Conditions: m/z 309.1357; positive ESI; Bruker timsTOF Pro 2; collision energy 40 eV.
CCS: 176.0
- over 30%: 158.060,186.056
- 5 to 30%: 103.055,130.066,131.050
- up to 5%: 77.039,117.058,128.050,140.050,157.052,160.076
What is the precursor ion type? [M+H]+. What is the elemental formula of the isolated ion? C17H17N4O2+. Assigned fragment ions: 186.056 C11H8NO2+; 158.060 C10H8NO+; 130.066 C9H8N+. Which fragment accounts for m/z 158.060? C10H8NO+. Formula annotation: C17H16N4O2. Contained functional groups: amide; pyridine; furan; pyrimidine. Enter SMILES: c1cc(C(=O)NCc2ccnc(C)n2)c(C)nc1-c1ccco1. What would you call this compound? 6-(furan-2-yl)-2-methyl-N-[(2-methylpyrimidin-4-yl)methyl]pyridine-3-carboxamide.
